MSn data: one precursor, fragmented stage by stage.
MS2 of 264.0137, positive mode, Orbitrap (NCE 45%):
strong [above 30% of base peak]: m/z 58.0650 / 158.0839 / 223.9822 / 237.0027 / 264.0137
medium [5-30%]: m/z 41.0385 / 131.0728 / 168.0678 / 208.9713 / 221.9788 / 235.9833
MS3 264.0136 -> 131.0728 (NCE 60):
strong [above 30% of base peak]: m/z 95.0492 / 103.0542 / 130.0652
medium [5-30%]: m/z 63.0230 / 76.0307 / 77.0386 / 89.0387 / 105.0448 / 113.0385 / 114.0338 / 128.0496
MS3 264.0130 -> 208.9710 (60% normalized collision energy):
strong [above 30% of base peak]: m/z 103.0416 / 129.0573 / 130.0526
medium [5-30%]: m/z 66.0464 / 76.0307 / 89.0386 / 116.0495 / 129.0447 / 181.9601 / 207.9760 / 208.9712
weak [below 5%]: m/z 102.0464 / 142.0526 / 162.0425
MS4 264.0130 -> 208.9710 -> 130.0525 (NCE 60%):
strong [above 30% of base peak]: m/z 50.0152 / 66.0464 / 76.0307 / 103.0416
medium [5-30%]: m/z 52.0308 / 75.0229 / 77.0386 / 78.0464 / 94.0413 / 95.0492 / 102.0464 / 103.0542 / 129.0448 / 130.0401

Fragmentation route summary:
C11H11BrN3+ -(C3H5N)-> C8H6BrN2+ -(Br)-> C8H6N2+
- Fragmented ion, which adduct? [M+H]+
- Molecular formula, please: C11H10BrN3
- Give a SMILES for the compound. C=CCNc1ncnc2ccc(Br)cc12
- Name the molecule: SMER28
